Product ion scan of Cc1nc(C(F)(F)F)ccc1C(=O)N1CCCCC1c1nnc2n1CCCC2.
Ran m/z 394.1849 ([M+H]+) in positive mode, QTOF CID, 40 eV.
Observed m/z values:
m/z 124.0874 y 58 ann C6H10N3+; m/z 160.0377 y 9 ann C7H5F3N+; m/z 188.0324 y 100 ann C8H5F3NO+; m/z 271.1057 y 8 ann C13H14F3N2O+; m/z 311.1126 y 9; m/z 394.1859 y 23 ann C19H23F3N5O+
